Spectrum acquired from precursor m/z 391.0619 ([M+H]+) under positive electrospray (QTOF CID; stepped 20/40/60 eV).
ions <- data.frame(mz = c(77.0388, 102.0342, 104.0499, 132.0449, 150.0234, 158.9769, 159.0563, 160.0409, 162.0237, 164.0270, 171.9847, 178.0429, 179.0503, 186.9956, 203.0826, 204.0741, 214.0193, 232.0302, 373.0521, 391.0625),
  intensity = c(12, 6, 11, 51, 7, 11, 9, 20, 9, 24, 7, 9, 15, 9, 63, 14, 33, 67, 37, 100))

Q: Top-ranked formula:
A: C19H16Cl2N2O3
Q: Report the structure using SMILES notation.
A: O=C(Cc1noc2ccccc12)N1CCOC(c2ccc(Cl)c(Cl)c2)C1
Q: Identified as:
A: 2-(1,2-benzoxazol-3-yl)-1-[2-(3,4-dichlorophenyl)morpholin-4-yl]ethan-1-one
